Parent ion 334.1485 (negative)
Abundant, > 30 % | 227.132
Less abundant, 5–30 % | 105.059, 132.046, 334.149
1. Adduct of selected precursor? [M-H]-
2. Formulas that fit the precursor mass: C18H25NO3S (+0.8 ppm), C13H20F3N5O2 (-3.4 ppm), C14H27ClN3O2P (+8.5 ppm), C14H21N7OS (+8.8 ppm); 37 CHNOPSFCl formulas within 10 ppm
3. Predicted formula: C18H25NO3S
4. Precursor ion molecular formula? C18H24NO3S-
5. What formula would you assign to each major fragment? 227.132 C15H17NO-, 132.046 C8H6NO-, 105.059 C7H7N-
6. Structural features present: amide, methoxy, benzene ring
7. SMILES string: COCCS(=O)Cc1cccc(NC(=O)C2CC3CCC2C3)c1
8. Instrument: Bruker timsTOF Pro 2
9. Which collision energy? stepped 20/40/60 eV
10. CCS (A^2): 182.9
